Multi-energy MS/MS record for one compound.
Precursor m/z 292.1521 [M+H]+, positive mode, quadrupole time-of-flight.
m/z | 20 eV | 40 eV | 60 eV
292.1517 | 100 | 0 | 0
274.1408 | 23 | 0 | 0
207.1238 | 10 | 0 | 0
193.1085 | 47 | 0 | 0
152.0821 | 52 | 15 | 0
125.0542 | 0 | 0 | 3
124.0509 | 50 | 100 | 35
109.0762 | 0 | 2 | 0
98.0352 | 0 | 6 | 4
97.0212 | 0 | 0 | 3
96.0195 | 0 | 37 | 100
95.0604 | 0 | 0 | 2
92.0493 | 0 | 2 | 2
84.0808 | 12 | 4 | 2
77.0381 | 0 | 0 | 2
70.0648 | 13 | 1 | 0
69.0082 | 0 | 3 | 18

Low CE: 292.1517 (C12H18N7O2+) most intense. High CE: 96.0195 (C3H2N3O+) most intense.
{"fragments": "274.1408 C12H16N7O+; 193.1085 C9H13N4O+; 152.0821 C7H10N3O+; 124.0509 C5H6N3O+; 96.0195 C3H2N3O+; 84.0808 C5H10N+; 70.0648 C4H8N+; 69.0082 C2HN2O+", "formula": "C12H17N7O2", "smiles": "c1nn(CC)nc1C(=O)N1CCCCC1c1nc(=O)[nH][nH]1"}
